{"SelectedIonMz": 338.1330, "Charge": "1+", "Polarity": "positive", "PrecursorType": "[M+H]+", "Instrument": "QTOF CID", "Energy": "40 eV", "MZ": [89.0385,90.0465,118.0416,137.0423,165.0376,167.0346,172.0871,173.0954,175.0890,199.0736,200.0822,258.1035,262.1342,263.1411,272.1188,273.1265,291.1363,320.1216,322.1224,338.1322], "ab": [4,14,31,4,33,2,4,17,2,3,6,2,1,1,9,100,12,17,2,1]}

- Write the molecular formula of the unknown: C19H19N3OS
- Substructure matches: amide; thioether; benzene ring; pyrazole
- Resolved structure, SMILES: CSCc1ccc(C(=O)Nc2nn(-c3ccccc3)cc2C)cc1
